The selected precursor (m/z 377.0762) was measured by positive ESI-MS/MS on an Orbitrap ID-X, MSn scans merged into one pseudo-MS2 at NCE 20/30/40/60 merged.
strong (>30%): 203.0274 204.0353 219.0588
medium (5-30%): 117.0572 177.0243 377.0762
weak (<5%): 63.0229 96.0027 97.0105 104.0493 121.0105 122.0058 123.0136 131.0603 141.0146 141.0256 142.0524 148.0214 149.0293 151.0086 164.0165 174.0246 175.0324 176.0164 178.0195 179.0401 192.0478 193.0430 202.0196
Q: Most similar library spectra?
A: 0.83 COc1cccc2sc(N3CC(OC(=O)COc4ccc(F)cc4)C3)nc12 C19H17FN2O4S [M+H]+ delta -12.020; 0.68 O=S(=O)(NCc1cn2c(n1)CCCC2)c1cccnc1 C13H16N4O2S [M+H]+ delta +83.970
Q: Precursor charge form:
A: [M+H]+
Q: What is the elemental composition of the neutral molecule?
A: C18H14F2N2O3S
Q: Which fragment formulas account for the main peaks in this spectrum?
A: 219.0588 C11H11N2OS+, 204.0353 C10H8N2OS+, 203.0274 C10H7N2OS+, 177.0243 C9H7NOS+, 141.0146 C7H3F2O+
Q: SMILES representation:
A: COc1cccc2sc(N3CC(OC(=O)c4c(F)cccc4F)C3)nc12
